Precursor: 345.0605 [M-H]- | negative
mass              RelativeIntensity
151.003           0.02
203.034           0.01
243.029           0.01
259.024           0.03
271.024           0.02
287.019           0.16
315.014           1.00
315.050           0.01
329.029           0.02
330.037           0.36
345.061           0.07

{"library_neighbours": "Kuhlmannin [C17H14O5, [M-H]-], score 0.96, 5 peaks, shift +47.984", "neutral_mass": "346.0689", "candidate_formulas": "C10H17ClF2N4O3S (-0.1 ppm), C18H15FO4S (+0.8 ppm), C7H15ClF4N4O5 (+3.1 ppm), C17H14O8 (-3.2 ppm), C9H16ClFN4O7 (-4.0 ppm); 62 CHNOPSFCl formulas within 5 ppm", "formula": "C17H14O8", "neutral_losses": "CH3 (a methyl radical) to 330.037", "diagnostic_ions": "151.003 = flavonoid A-ring RDA ion (1,3A-)", "class": "Phenylpropanoids and polyketides / Flavonoids", "smiles": "COc1cc(-c2oc3cc(O)cc(O)c3c(=O)c2O)cc(OC)c1O", "name": "Syringetin", "reported_from": "Pinus halepensis, Pinus brutia", "instrument": "Orbitrap ID-X", "collision_energy": "45% (normalized)"}
